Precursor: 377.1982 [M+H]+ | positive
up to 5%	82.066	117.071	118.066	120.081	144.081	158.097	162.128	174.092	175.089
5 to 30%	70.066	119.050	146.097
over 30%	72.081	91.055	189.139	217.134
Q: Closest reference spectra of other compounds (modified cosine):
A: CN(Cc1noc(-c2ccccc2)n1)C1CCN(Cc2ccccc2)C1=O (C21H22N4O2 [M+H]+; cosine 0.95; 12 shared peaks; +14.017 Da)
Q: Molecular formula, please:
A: C22H24N4O2
Q: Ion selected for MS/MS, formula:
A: C22H25N4O2+
Q: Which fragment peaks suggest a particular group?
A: 91.055 = benzyl/tropylium, 70.066 = pyrrolinium (proline/pyrrolidine immonium)
Q: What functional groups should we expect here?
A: lactam, tertiary amine, benzene ring
Q: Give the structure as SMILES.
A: Cc1ccccc1-c1nc(CN(C)C2CCN(Cc3ccccc3)C2=O)no1
Q: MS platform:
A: Bruker timsTOF Pro 2
Q: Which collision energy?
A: 40 eV
Q: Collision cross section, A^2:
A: 193.1
